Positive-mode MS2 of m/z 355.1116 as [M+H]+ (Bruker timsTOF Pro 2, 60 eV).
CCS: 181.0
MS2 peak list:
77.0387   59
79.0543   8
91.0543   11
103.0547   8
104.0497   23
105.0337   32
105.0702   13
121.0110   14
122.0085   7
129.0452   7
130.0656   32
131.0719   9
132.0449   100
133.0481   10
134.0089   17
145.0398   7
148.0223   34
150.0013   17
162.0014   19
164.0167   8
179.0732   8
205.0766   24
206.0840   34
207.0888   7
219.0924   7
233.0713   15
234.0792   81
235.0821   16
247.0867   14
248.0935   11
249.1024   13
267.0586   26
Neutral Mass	354.1038
Precursor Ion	C19H19N2O3S+
Fragments	267.0586 C15H11N2OS+; 234.0792 C15H10N2O+; 77.0387 C6H5+
Neutral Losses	C4H8O2 (C4H8O2) to 267.0586
Diagnostic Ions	77.0387 = phenyl
Formula	C19H18N2O3S
Rdbe	12
Groups	ester; methoxy; thioether; benzene ring; pyrimidine
Smiles	COC(=O)CSc1nc2ccccc2c(=O)n1-c1cc(C)ccc1C
